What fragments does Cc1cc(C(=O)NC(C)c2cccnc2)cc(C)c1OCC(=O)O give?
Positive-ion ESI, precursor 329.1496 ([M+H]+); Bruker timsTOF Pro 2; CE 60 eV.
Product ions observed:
mass, rel_int, Ion
149.061, 1.00, C9H9O2+
121.077, 0.77, C7H9N2+
91.055, 0.64, C7H7+
120.058, 0.54, C8H8O+
106.066, 0.34, C7H8N+
121.065, 0.33, C8H9O+
77.040, 0.27, C6H5+
80.050, 0.20, C5H6N+
119.050, 0.13, C8H7O+
93.070, 0.13, C7H9+
148.053, 0.08, C9H8O2+
Ion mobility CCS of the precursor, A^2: 189.7
